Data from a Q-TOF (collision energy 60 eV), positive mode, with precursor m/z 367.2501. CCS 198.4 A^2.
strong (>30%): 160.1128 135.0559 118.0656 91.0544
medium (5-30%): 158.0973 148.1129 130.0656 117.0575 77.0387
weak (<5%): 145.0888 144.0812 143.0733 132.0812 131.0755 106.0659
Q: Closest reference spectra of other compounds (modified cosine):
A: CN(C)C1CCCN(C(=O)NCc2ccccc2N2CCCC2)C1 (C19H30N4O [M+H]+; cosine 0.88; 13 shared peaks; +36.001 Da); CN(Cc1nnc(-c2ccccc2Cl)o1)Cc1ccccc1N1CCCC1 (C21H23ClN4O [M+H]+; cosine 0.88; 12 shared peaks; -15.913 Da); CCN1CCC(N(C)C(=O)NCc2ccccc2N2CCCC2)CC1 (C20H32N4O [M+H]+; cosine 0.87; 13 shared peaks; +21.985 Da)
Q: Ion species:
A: [M+H]+
Q: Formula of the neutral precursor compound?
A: C22H30N4O
Q: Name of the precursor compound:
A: 1-tert-butyl-3-cyclopropyl-N-{[2-(pyrrolidin-1-yl)phenyl]methyl}-1H-pyrazole-5-carboxamide
Q: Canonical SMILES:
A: C(NC(=O)c1cc(C2CC2)nn1C(C)(C)C)c1ccccc1N1CCCC1
